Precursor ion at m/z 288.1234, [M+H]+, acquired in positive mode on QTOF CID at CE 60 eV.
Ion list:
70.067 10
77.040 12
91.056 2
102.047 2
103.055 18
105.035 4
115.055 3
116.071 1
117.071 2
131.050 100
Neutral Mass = 287.1158
Precursor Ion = C16H18NO4+
Fragments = 131.050 C9H7O+, 103.055 C8H7+, 77.040 C6H5+
Diagnostic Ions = 77.040 = phenyl; 70.067 = pyrrolinium (proline/pyrrolidine immonium)
Formula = C16H17NO4
Rdbe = 9
Groups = carboxylic acid; amide; benzene ring; pyrrolidine; furan
Name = (2R)-1-[3-(1-benzofuran-2-yl)propanoyl]pyrrolidine-2-carboxylic acid
Smiles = O=C(O)C1CCCN1C(=O)CCc1cc2ccccc2o1
